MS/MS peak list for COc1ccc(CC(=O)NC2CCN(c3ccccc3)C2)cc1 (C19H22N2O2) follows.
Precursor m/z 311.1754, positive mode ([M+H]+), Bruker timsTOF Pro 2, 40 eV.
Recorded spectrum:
77.0388	4
78.0462	2
91.0548	3
104.0497	6
106.0655	3
118.0651	2
121.0652	100
144.0811	5
146.0969	58
163.1237	6
